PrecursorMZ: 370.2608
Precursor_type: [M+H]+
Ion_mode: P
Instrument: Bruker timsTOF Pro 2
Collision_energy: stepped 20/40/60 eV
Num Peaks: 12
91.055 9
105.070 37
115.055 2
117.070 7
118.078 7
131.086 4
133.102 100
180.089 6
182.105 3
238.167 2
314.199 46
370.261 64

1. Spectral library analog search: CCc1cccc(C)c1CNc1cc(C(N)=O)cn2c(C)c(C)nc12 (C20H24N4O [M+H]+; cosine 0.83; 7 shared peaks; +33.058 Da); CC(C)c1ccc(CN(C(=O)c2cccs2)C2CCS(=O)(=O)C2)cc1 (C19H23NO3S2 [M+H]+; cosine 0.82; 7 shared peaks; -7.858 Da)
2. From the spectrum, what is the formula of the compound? C21H31N5O
3. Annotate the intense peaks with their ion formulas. 314.199 C17H24N5O+; 133.102 C10H13+; 118.078 C9H10+; 105.070 C8H9+; 91.055 C7H7+
4. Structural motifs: amide; tertiary amine; benzene ring; piperazine
5. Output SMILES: n1cn(C(C)(C)C)nc1C(=O)N1CCN(Cc2ccc(C(C)C)cc2)CC1
